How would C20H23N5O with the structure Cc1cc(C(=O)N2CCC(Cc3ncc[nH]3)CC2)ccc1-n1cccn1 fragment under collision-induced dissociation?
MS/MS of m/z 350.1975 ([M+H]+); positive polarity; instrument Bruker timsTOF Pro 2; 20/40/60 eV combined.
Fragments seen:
Big peaks (30-100%) at m/z 350.1980 185.0719.
Mid-size peaks (5-30%) at m/z 157.0769 156.0690 130.0661 89.0391.
Small peaks (0-5%) at m/z 155.0611 142.0535 128.0594 104.0505 103.0550.
CCS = 191.1
